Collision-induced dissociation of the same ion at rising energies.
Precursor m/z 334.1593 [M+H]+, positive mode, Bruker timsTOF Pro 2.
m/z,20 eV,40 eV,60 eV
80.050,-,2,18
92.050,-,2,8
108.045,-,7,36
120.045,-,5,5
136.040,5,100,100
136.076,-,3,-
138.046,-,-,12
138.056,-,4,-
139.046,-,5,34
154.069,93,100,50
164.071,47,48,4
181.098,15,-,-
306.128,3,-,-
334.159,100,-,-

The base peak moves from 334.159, C17H24N3O2S+, at the lowest energy to 136.040, C7H6NO2+, at the highest.
fragments	181.098 C9H13N2O2+, 164.071 C9H10NO2+, 154.069 C8H12NS+, 139.046 C7H9NS+, 136.040 C7H6NO2+, 108.045 C6H6NO+, 80.050 C5H6N+
formula	C17H23N3O2S
name	2-ethoxy-N-[2-(4-ethyl-5-methyl-1,3-thiazol-2-yl)ethyl]-6-methylpyridine-3-carboxamide
smiles	CCOc1nc(C)ccc1C(=O)NCCc1nc(CC)c(C)s1
